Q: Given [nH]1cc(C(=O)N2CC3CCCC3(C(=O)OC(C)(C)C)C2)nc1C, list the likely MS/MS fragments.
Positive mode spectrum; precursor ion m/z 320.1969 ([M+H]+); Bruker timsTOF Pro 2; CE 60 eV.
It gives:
peaks = [(81.0447, 18, "C4H5N2+"), (81.0700, 7, "C6H9+"), (93.0702, 3, "C7H9+"), (109.0401, 100, "C5H5N2O+"), (110.0968, 40, "C7H12N+"), (138.0918, 4, "C8H12NO+")]
Collision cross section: 179.9
